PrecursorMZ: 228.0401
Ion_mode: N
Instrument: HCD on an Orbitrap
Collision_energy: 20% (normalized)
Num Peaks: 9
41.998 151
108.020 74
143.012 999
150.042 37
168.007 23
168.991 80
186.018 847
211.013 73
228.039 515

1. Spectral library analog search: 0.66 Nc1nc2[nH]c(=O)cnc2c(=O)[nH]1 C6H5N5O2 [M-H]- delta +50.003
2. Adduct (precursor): [M-H]-
3. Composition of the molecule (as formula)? C6H8ClN7O
4. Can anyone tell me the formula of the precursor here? C6H7ClN7O-
5. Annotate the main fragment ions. 211.013 C6H4ClN6O-; 168.991 C5H2ClN4O-; 143.012 C4H4ClN4-; 41.998 CNO-
6. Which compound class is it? Pyrazines
7. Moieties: guanidine, aryl chloride
8. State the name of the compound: Amiloride
9. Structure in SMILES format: NC(N)=NC(=O)c1nc(Cl)c(N)nc1N
